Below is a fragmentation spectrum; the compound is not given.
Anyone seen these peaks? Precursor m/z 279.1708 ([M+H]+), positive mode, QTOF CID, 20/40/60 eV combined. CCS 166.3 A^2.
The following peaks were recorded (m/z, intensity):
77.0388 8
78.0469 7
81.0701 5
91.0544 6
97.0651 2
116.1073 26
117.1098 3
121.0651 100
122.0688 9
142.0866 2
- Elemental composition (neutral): C15H22N2O3
- Structure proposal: C1CCC(CCNC(=O)NCc2ccc(OC)cc2)O1
